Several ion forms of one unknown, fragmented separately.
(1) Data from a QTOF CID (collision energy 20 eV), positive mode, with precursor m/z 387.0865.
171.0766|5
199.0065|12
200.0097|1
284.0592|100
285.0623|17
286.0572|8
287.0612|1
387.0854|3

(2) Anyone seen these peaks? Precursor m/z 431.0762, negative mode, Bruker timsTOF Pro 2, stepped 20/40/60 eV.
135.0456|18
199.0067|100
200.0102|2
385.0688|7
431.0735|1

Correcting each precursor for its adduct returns 386.0792 from 387.0865 as [M+H]+, 386.0780 from 431.0762 as [M+HCOO]-.
1. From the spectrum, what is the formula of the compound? C15H18N2O8S
2. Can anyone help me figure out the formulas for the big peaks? from the [M+HCOO]- precursor, 385.0688 C15H17N2O8S-; 199.0067 C8H7O4S-; 135.0456 C8H7O2-
3. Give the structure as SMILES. NC(=O)COC(=O)C1CC(O)CN1S(=O)(=O)c1ccc2c(c1)OCCO2
